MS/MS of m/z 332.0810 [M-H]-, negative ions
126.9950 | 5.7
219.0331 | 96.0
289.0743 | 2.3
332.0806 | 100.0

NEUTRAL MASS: 333.0880
FORMULA: C16H16ClN3O3
PRECURSOR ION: C16H15ClN3O3-
SMILES: O=C(Nc1ccnc(Oc2ccccc2Cl)c1)N1CCC1CO
INSTRUMENT: Bruker timsTOF Pro 2
COLLISION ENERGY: stepped 20/40/60 eV
CCS: 183.3
